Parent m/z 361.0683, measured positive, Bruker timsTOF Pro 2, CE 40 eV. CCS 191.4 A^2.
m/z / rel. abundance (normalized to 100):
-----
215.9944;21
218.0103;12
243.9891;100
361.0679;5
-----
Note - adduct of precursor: [M+H]+
Monoisotopic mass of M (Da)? 360.0602
Formula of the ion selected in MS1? C17H17N2O3S2+
Fragment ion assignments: 243.9891 C12H6NOS2+, 218.0103 C11H8NS2+, 215.9944 C11H6NS2+
Which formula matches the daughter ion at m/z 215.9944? C11H6NS2+
Neutral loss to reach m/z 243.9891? C5H11NO2
So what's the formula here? C17H16N2O3S2
Detected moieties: amide, benzene ring, thiophene, thiazole
Annotated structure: O=C(NCC1COCCO1)c1ccc(-c2nc3ccccc3s2)s1
